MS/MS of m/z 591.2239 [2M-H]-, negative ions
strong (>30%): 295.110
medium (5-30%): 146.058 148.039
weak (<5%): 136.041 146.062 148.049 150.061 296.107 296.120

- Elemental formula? C17H16N2O3
- Main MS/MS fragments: 295.110 C17H15N2O3-; 148.039 C8H6NO2-
- Does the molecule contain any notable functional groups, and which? amide; lactam; phenol; benzene ring
- What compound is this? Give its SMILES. O=C1CC(CNC(=O)c2cccc(O)c2)c2ccccc2N1
- Title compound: 3-hydroxy-N-[(2-oxo-1,2,3,4-tetrahydroquinolin-4-yl)methyl]benzamide
- Which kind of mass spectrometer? Bruker timsTOF Pro 2
- CE: 40 eV
- Collision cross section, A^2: 235.1
